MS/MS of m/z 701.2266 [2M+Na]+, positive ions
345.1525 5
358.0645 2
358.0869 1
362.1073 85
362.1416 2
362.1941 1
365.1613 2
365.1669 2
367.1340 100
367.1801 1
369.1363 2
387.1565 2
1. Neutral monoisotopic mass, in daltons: 339.1195
2. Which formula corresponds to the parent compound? C16H16F3N3O2
3. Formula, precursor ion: C32H32F6N6NaO4+
4. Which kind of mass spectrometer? Bruker timsTOF Pro 2
5. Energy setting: 20 eV
6. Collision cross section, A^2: 254.4
